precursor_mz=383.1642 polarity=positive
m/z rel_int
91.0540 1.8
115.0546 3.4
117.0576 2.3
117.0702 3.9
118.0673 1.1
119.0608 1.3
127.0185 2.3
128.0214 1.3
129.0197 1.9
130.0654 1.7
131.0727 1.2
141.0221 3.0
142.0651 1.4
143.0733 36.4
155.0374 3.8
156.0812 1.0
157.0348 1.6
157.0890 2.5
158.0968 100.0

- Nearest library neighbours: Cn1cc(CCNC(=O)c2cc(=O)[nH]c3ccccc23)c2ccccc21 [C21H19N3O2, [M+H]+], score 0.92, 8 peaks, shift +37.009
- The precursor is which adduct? [M+H]+
- Possible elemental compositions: C14H22F4N6S (+1.7 ppm), C21H23ClN4O (+2.3 ppm), C11H23FN8O4S (+5.8 ppm), C19H27O6P (+6.3 ppm); 103 CHNOPSFCl formulas within 10 ppm
- Formula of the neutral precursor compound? C21H23ClN4O
- In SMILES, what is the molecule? CC(C(=O)N1CCN(c2ccncc2Cl)CC1)c1cn(C)c2ccccc12
- Instrument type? Bruker timsTOF Pro 2
- Collision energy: 60 eV
- Collision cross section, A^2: 178.8
